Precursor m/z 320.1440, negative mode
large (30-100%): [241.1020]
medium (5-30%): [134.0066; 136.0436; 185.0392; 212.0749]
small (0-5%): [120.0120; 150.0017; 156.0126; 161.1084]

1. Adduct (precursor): [M-H]-
2. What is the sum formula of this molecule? C16H23N3O2S
3. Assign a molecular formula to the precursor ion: C16H22N3O2S-
4. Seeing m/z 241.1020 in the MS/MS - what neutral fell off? C5H5N
5. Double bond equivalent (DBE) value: 7
6. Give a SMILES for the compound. CC(C)(C)NS(=O)(=O)c1ccccc1CNCc1ccc[nH]1
7. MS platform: Bruker timsTOF Pro 2
8. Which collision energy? 40 eV
9. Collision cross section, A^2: 180.9
